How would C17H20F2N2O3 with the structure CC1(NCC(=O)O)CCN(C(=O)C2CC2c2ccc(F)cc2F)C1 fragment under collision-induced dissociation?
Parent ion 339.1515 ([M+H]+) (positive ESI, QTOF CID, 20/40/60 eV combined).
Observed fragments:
| M/Z | rel_int |
| :-: | :-: |
| 82.0654 | 0.04 |
| 84.0814 | 0.95 |
| 127.0359 | 0.29 |
| 133.0455 | 0.40 |
| 143.0300 | 0.07 |
| 151.0361 | 0.11 |
| 153.0519 | 0.49 |
| 161.0407 | 0.04 |
| 163.0362 | 0.56 |
| 180.0397 | 0.03 |
| 181.0470 | 0.68 |
| 191.0422 | 0.09 |
| 264.1205 | 1.00 |
| 293.1468 | 0.06 |
| 339.1517 | 0.43 |
CCS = 177.1
